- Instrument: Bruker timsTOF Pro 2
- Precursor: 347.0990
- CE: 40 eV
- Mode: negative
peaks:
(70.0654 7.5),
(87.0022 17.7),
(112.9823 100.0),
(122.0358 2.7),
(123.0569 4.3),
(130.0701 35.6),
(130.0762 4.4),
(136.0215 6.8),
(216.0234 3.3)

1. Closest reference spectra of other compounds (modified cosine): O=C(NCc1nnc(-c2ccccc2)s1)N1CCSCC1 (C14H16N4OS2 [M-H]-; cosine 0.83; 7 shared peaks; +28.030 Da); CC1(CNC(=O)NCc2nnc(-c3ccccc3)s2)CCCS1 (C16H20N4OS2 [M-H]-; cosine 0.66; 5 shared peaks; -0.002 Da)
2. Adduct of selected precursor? [M-H]-
3. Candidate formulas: C13H16ClF3N6 (-4.1 ppm), C16H20N4OS2 (-4.5 ppm), C12H23ClF2N2O3S (-6.7 ppm); 100 CHNOPSFCl formulas within 10 ppm
4. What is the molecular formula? C16H20N4OS2
5. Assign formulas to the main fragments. 216.0234 C10H6N3OS-, 130.0701 C6H12NS-, 87.0022 C2H3N2S-, 70.0654 C4H8N-
6. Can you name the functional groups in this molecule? urea, thioether, benzene ring
7. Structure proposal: CC1SCCN(C(=O)NCc2nnc(-c3ccccc3)s2)C1C
